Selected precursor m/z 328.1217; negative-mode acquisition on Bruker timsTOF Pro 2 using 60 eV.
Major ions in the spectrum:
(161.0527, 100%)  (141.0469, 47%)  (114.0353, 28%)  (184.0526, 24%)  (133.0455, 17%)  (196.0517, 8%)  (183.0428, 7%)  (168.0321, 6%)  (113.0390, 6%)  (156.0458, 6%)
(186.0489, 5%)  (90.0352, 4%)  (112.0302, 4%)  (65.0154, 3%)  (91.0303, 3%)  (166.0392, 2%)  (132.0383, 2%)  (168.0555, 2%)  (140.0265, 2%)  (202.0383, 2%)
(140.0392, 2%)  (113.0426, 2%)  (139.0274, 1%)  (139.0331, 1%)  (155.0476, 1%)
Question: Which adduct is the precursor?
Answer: [M-H]-
Question: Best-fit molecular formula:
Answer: C16H16FN5O2
Question: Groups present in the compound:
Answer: amide, benzene ring, pyrazole, aryl fluoride
Question: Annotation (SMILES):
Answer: Cc1noc(CCCNC(=O)c2c[nH]nc2-c2ccccc2F)n1
